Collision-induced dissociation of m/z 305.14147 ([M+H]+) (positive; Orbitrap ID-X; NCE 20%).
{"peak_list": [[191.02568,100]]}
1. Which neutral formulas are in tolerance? C17H21ClN2O (-0.2 ppm), C16H21N2O2P (+0.4 ppm), C10H20F4N4S (-0.9 ppm); 15 CHNOPSFCl formulas within 5 ppm
2. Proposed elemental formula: C17H21ClN2O
3. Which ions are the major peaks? 191.02568 C11H8ClO+
4. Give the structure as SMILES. Clc1cccc(-c2ccc(CNCC3CCNCC3)o2)c1
